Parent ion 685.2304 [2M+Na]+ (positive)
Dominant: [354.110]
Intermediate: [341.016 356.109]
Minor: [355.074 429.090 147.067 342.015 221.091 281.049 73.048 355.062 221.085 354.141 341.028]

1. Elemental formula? C13H21N3O5S
2. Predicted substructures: methoxy; sulfonamide; pyrrolidine
3. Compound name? 5-[(2R,4S)-4-methoxy-1-[(oxolan-2-yl)methanesulfonyl]pyrrolidin-2-yl]-3-methyl-1,2,4-oxadiazole
4. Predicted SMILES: COC1CC(c2nc(C)no2)N(S(=O)(=O)CC2CCCO2)C1
5. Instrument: Bruker timsTOF Pro 2
6. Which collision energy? 40 eV
7. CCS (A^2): 241.4
